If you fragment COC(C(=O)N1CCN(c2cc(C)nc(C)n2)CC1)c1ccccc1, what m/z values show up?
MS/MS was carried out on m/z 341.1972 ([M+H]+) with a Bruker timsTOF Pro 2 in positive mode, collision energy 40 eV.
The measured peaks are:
108.0692 21
121.0657 87
124.0878 18
136.0879 49
137.0953 93
148.0894 12
149.0937 15
150.1036 100
164.1191 29
176.1190 45
177.1158 25
191.1298 89
193.1456 32
281.1771 18
309.1721 17
341.1986 65
Collision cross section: 183.6
